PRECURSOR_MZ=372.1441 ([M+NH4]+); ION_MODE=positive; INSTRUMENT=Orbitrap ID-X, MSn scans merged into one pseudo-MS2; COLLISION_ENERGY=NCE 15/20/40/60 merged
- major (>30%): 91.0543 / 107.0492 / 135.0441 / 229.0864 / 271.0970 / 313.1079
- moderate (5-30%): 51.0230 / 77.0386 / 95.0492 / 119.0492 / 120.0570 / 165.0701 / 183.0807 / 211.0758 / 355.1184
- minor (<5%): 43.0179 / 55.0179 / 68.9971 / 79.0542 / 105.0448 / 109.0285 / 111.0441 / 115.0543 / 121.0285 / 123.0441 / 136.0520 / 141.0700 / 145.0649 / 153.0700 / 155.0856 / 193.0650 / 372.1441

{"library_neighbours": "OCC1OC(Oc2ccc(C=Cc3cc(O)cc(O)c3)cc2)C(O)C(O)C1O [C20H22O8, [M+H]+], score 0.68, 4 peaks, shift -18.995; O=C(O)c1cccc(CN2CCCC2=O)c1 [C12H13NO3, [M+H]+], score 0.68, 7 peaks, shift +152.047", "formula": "C20H18O6", "fragments": "313.1079 C18H17O5+, 271.0970 C16H15O4+, 135.0441 C8H7O2+, 107.0492 C7H7O+, 91.0543 C7H7+", "diagnostic_ions": "91.0543 = benzyl/tropylium, 77.0386 = phenyl", "name": "triacetylresveratrol", "smiles": "CC(=O)Oc1ccc(C=Cc2cc(OC(C)=O)cc(OC(C)=O)c2)cc1"}
